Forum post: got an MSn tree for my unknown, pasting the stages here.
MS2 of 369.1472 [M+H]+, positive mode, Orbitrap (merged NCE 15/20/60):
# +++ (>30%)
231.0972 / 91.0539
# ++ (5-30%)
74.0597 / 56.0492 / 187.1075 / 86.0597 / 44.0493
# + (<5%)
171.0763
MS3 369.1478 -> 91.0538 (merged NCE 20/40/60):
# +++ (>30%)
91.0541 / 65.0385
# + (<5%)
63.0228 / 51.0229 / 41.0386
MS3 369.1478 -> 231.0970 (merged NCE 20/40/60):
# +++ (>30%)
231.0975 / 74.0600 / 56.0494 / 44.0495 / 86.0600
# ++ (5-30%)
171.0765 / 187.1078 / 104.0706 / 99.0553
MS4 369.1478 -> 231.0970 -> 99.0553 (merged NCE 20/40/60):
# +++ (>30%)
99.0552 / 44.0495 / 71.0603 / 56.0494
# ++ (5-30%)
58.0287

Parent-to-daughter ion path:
C17H25N2O5S+ -(C10H18N2O5S)-> C7H7+
C17H25N2O5S+ -(C8H10S)-> C9H15N2O5+
Formula: C17H24N2O5S
Smiles: COC(=O)C(C)NC(=O)C(CCSC)NC(=O)OCc1ccccc1
